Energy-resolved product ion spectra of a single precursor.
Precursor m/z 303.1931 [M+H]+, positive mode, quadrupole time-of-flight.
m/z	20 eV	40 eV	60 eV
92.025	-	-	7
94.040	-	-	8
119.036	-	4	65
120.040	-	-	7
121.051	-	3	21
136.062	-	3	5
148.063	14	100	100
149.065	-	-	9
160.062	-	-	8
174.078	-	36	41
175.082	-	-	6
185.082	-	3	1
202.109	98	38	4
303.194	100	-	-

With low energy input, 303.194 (C15H23N6O+) is the prominent product ion; with high energy input, 148.063 (C6H6N5+) is.
1. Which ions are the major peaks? 202.109 C10H12N5+, 174.078 C8H8N5+, 148.063 C6H6N5+, 121.051 C5H5N4+, 119.036 C5H3N4+
2. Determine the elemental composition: C15H22N6O
3. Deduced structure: c1nc(N2CCC(NC3CCOCC3)CC2)c2[nH]cnc2n1
